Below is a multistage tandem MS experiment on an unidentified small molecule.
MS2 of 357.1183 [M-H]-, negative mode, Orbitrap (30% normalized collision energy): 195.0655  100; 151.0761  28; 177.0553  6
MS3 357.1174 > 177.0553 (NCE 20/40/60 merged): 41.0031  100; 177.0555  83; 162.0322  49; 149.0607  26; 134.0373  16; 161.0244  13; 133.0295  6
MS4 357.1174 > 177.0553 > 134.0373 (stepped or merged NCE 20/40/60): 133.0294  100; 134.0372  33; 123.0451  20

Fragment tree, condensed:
C16H21O9- -(C6H12O6)-> C10H9O3- -(C2H3O)-> C8H6O2-
Question: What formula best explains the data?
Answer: C16H22O9
Question: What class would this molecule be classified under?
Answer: Organic oxygen compounds > Organooxygen compounds > Carbohydrates and carbohydrate conjugates
Question: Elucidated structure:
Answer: COc1ccc(CCC(=O)O)c(OC2OC(CO)C(O)C(O)C2O)c1
